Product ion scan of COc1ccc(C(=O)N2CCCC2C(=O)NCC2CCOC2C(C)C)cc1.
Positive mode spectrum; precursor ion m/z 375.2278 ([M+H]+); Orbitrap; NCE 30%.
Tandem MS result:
above 30% of base peak: 135.0436 | 5-30%: 232.0969 / 204.1017
